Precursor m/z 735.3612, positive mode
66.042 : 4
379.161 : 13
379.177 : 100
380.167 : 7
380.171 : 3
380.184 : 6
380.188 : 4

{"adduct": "[2M+Na]+", "formula": "C19H24N4O3", "rdbe": "10", "smiles": "CCOC(=O)NCCNC(=O)c1cc2ccccc2nc1N1CCCC1", "name": "ethyl N-(2-{[2-(pyrrolidin-1-yl)quinolin-3-yl]formamido}ethyl)carbamate", "instrument": "Bruker timsTOF Pro 2", "collision_energy": "40 eV"}
